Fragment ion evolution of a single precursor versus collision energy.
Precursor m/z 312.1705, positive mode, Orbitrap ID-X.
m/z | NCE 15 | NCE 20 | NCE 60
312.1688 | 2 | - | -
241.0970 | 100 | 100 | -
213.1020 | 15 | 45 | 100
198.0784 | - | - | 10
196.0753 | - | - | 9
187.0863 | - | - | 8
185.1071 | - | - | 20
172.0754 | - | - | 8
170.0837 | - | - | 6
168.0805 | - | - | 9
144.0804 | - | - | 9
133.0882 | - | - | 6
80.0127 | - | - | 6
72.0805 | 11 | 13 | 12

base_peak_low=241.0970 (C14H13N2O2+); base_peak_high=213.1020 (C13H13N2O+)
1. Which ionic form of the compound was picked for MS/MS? [M+H]+
2. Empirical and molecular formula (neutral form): C18H21N3O2
3. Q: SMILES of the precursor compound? Cc1ccc(-c2ccc(=O)n(C(C)C(=O)N3CCCC3)n2)cc1
